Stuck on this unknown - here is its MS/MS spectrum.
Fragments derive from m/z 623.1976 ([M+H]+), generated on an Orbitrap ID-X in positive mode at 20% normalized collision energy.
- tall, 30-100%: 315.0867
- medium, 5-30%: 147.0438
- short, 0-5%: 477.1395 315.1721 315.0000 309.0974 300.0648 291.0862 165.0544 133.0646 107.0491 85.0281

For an [M+H]+ ion, the uncharged species has mass 623.1976 - 1.0073 = 622.1903 Da.
A 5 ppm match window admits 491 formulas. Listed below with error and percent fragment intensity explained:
C25H31ClN8O9 +0.1 ppm, 99%
C22H34N6O13S -0.2 ppm, 98%
C24H37ClFN6O6PS -0.4 ppm, 99%
C24H31N8O10P +0.4 ppm, 99%
C29H34O15 +0.9 ppm, 97%
Equal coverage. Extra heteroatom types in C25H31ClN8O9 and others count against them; C29H34O15 stands (+0.9 ppm, RDBE 13).
Annotated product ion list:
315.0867 C17H15O6+, loss of C12H20O9
147.0438 C9H7O2+, loss of C20H28O13
Assign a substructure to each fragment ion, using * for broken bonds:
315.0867 *Oc1cc2oc(-c3ccc(OC)cc3)cc(=O)c2c(O)c1OC
Annotation: COc1ccc(-c2cc(=O)c3c(O)c(OC)c(OC4OC(CO)C(O)C(O)C4OC4OC(C)C(O)C(O)C4O)cc3o2)cc1, C29H34O15
